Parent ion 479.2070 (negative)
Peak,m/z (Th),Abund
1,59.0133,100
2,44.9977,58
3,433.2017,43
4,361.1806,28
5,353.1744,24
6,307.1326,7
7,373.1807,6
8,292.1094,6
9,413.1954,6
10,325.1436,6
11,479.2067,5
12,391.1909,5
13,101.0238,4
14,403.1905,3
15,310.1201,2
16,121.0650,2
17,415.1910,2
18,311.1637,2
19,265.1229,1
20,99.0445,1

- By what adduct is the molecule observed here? [M+HCOO]-
- Theoretical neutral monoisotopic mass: 434.2105
- Possible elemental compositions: C24H31FO6 (-3.8 ppm), C22H34Cl2F2N2 (+4.8 ppm), C23H26N6O3 (+5.0 ppm); 77 CHNOPSFCl formulas within 5 ppm
- Neutral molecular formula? C24H31FO6
- What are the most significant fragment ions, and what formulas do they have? 433.2017 C24H30FO6-, 413.1954 C24H29O6-, 361.1806 C24H25O3-, 353.1744 C22H25O4-, 325.1436 C20H21O4-, 101.0238 C4H5O3-, 59.0133 C2H3O2-, 44.9977 CHO2-
- Name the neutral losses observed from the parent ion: CH2O2 (formic acid from the adduct) to 433.2017
- Which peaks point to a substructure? 59.0133 = acetate or sugar cross-ring ion
- Structure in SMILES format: CC(=O)OCC(=O)C1(O)C(C)CC2C3CCC4=CC(=O)C=CC4(C)C3(F)C(O)CC21C
- Name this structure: Dexamethasone acetate
- MS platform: Orbitrap ID-X
- Collision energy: stepped or merged NCE 15/20/60
